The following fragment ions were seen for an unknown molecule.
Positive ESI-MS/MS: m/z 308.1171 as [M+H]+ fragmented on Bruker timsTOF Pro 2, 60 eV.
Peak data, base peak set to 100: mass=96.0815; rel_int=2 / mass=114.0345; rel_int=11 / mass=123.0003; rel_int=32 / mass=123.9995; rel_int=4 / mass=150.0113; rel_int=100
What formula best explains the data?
C15H18ClN3O2
In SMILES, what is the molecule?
C1CCC(O)(CC(N)=O)CN1Cc1ccc(C#N)cc1Cl
